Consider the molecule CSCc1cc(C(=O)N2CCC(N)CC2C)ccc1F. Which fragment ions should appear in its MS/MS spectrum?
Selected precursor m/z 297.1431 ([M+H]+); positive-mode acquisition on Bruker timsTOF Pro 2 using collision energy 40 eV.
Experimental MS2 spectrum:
107.029 94 C7H4F+
108.037 255 C7H5F+
135.026 25 C8H7S+
136.032 753 C8H5FO+
155.033 37 C8H8FS+
183.028 999 C9H8FOS+
185.024 53
